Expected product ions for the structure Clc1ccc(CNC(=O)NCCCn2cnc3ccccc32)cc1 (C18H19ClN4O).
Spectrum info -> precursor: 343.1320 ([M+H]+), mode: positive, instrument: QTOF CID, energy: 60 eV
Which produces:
(89.039 10) = C7H5+
(98.097 4)
(99.000 5)
(119.061 5) = C7H7N2+
(125.016 100) = C7H6Cl+
(132.045 5) = C8H6NO+
